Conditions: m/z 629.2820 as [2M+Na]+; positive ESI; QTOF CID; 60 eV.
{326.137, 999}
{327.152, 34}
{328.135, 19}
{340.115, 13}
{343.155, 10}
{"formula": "C17H21NO4", "fragments": "326.137 C17H21NNaO4+", "rdbe": "8"}
